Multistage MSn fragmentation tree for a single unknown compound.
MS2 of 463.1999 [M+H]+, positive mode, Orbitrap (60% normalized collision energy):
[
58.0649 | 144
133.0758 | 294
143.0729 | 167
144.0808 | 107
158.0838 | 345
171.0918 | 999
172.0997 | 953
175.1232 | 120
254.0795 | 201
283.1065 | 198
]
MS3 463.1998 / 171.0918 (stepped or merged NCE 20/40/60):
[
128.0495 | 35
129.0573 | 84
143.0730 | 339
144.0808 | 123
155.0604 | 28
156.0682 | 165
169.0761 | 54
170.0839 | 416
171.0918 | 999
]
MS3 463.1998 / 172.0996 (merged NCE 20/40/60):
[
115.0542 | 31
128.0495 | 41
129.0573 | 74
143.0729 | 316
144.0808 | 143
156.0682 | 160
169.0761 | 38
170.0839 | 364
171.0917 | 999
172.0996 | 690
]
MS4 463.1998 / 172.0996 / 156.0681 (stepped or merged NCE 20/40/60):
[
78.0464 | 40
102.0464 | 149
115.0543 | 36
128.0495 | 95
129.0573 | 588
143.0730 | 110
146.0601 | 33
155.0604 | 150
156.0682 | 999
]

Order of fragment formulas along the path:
C25H27F4N2O2+, minus C14H16F4O2 gives C11H11N2+
C25H27F4N2O2+, minus C14H15F4O2 gives C11H12N2+, minus CH4 gives C10H8N2+
Q: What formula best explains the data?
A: C25H26F4N2O2
Q: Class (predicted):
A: Organoheterocyclic compounds > Quinolines and derivatives > Aminoquinolines and derivatives
Q: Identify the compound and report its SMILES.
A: FC(F)(F)C(O)(CNc1cccc2nc(C)ccc12)CC(C)(C)c1cc(F)cc2c1OCC2
Q: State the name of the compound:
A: Mapracorat
